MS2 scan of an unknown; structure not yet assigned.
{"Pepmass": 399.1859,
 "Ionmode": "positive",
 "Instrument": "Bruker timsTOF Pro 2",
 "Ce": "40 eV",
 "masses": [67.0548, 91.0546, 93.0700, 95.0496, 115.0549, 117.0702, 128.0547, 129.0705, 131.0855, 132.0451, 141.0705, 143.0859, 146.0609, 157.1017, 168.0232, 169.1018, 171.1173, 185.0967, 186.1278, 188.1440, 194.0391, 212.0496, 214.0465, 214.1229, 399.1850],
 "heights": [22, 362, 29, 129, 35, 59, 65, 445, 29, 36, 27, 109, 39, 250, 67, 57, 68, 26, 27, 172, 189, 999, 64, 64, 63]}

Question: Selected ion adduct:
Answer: [M+H]+
Question: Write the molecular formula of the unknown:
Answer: C21H26N4O2S
Question: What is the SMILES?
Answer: N1(C(=O)Nc2nnc(C3CCOCC3)s2)CC(c2ccccc2)C2(CCC2)C1
